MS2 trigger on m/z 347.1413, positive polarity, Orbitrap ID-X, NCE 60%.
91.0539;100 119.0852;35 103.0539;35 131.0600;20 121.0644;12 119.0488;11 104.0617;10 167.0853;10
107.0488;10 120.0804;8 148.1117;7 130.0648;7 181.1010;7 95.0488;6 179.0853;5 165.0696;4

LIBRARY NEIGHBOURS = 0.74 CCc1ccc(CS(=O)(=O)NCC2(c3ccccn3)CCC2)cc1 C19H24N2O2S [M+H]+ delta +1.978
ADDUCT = [M+H]+
FORMULA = C18H22N2O3S
FRAGMENTS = 121.0644 C8H9O+, 119.0852 C9H11+, 119.0488 C8H7O+, 103.0539 C8H7+, 91.0539 C7H7+
SMILES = c1ccccc1C(CC)C(=O)NCCc1ccc(S(N)(=O)=O)cc1
NAME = 2-phenyl-N-[2-(4-sulfamoylphenyl)ethyl]butanamide
